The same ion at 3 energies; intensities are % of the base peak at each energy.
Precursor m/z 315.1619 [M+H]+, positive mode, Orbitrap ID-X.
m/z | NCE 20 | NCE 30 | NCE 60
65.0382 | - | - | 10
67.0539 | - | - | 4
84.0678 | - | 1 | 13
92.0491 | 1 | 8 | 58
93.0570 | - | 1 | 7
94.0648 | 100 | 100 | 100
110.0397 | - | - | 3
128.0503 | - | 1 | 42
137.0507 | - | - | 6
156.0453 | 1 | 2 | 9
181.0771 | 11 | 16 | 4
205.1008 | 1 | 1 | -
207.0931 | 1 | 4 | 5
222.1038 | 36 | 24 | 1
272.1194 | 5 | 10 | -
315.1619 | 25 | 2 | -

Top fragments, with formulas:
222.1038 C11H13FN3O+, 181.0771 C9H10FN2O+, 94.0648 C6H8N+, 92.0491 C6H6N+, 84.0678 C4H8N2+, 65.0382 C5H5+
Candidate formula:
C17H19FN4O
Annotated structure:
Cc1nc(C(=O)N2CCN(Cc3cccnc3)CC2)ccc1F
